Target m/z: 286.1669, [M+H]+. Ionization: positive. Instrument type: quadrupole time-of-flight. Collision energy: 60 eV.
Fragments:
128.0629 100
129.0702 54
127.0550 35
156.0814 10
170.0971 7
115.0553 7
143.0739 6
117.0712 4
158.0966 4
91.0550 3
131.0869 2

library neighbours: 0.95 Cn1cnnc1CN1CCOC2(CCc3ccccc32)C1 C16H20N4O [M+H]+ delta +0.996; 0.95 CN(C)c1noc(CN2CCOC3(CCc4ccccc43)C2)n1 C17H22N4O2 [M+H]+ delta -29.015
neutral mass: 285.1590
candidate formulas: C7H21ClFN9 (+1.3 ppm), C15H19N5O (+2.3 ppm), C11H24FNO6 (+3.0 ppm), C10H25FN3O3P (-7.5 ppm); 14 CHNOPSFCl formulas within 10 ppm
formula: C15H19N5O
fragments: 129.0702 C10H9+, 128.0629 C10H8+, 127.0550 C10H7+
diagnostic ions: 91.0550 = benzyl/tropylium
smiles: Cn1nnnc1CN1CCOC2(CCc3ccccc32)C1
